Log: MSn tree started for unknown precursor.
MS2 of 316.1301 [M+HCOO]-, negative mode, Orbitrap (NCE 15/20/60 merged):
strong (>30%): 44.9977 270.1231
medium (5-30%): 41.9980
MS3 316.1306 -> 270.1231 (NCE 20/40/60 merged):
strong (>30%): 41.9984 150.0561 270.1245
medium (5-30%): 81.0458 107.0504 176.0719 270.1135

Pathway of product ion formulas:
C16H18N3O4- -(CH2O2)-> C15H16N3O2-
Write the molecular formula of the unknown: C15H17N3O2
Identify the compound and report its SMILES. COc1cccc(C(=O)NC2CCc3nc[nH]c3C2)c1
